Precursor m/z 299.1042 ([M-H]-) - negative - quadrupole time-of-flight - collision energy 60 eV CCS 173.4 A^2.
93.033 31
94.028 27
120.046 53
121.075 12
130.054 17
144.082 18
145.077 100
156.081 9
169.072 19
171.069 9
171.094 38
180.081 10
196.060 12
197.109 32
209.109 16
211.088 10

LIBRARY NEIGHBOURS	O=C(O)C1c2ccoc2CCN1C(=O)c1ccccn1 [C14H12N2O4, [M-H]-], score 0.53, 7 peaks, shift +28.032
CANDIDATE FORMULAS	C9H22ClN4O3P (-1.1 ppm), C16H16N2O4 (+1.6 ppm), C12H23F2O2PS (-3.2 ppm), C13H20ClF3O2 (+3.6 ppm); 43 CHNOPSFCl formulas within 10 ppm
FORMULA	C16H16N2O4
SMILES	OC(=O)C1c2ccoc2CCN1C(=O)c1cc(C)c(C)cn1
